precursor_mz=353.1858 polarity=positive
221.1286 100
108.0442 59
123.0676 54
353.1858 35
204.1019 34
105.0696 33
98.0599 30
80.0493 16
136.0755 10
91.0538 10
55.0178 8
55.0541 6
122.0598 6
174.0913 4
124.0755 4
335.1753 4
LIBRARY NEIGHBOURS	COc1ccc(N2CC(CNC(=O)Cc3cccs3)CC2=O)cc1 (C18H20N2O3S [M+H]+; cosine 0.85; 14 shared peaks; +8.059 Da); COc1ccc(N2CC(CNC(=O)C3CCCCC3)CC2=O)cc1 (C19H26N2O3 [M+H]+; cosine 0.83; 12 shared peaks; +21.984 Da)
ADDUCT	[M+H]+
FORMULA	C21H24N2O3
FRAGMENTS	221.1286 C12H17N2O2+, 123.0676 C7H9NO+, 108.0442 C6H6NO+
DIAGNOSTIC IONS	91.0538 = benzyl/tropylium
SMILES	COc1ccc(N2CC(CNC(=O)CCc3ccccc3)CC2=O)cc1
INSTRUMENT	Orbitrap ID-X, MSn scans merged into one pseudo-MS2
COLLISION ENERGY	stepped or merged NCE 20/30/40/60
